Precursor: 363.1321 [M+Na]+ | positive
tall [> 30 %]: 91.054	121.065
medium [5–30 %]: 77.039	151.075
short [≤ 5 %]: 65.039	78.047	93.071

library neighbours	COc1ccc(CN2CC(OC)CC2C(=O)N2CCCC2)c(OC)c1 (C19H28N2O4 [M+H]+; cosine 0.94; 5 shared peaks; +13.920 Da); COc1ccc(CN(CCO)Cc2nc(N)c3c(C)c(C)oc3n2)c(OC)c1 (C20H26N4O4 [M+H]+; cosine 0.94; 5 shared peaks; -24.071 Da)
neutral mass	340.1423
formula	C19H20N2O4
smiles	COc1ccc(CN(C)C(=O)COc2ccccc2C#N)c(OC)c1
instrument	Bruker timsTOF Pro 2
collision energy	60 eV
ccs	188.9
